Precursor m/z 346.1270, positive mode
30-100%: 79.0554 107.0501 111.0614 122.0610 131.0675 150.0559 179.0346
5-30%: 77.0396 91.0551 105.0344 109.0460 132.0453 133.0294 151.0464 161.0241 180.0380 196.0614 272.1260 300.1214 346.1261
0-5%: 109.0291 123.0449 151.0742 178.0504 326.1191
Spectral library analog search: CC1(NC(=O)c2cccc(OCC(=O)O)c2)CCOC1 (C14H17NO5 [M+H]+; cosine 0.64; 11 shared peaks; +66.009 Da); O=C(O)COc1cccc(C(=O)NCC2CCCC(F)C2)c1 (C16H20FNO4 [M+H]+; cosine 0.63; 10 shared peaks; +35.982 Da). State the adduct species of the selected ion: [M+H]+. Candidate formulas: C12H20N5O5P (-1.4 ppm), C16H18F3NO4 (+2.7 ppm), C12H23ClF2N3O2P (+3.7 ppm), C16H19ClF3N3 (-6.5 ppm), C13H19N3O8 (+7.3 ppm); 69 CHNOPSFCl formulas within 10 ppm. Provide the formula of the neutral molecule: C16H18F3NO4. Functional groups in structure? carboxylic acid, amide, benzene ring, trifluoromethyl. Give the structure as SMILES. O=C(O)COc1cccc(C(=O)NC2CCCCC2C(F)(F)F)c1. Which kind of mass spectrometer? Bruker timsTOF Pro 2. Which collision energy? 40 eV. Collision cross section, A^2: 176.0.
